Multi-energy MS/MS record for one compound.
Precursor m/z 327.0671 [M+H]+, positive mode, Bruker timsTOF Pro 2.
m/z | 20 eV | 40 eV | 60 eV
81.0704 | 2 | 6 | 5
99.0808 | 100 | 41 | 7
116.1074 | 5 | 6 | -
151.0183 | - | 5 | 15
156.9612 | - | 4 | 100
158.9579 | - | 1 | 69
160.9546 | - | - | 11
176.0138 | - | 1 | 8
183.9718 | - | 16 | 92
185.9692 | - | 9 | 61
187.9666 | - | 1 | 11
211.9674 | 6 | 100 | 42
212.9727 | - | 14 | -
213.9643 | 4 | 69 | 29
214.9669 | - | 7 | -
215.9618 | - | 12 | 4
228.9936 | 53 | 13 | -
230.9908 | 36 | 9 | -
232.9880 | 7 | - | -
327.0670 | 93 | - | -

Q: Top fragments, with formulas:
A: 228.9936 C9H7Cl2N2O+, 211.9674 C9H4Cl2NO+, 183.9718 C8H4Cl2N+, 99.0808 C6H11O+
Q: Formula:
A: C15H16Cl2N2O2
Q: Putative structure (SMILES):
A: C1(C)(NC(=O)c2[nH]c3ccc(Cl)cc3c2Cl)CCCOC1
